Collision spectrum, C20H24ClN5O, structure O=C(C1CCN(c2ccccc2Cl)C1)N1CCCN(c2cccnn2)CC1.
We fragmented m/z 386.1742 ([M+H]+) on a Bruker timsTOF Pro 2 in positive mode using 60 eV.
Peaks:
ions = [(138.011, 100, "C7H5ClN+"), (180.059, 79, "C10H11ClN+"), (136.087, 31, "C7H10N3+"), (111.000, 21, "C6H4Cl+"), (122.072, 20, "C6H8N3+"), (178.042, 19, "C10H9ClN+"), (108.056, 16, "C5H6N3+"), (179.130, 13, "C9H15N4+"), (140.027, 12, "C7H7ClN+"), (144.081, 11, "C10H10N+"), (143.074, 11, "C10H9N+")]
